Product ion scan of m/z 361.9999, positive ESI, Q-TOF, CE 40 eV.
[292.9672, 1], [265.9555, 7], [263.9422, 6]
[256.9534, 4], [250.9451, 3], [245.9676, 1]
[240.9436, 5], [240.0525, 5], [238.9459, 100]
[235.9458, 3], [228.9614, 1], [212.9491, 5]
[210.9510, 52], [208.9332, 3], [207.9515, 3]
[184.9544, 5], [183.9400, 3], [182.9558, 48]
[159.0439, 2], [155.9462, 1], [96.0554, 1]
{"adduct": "[M+H]+", "formula": "C12H8BrN7O2", "fragments": "263.9422 C9H3BrN3O2+; 210.9510 C7H4BrN2O+; 182.9558 C6H4BrN2+", "smiles": "Cn1cc(-c2noc(-c3cc(Br)cc4[nH]c(=O)[nH]c34)n2)nn1"}
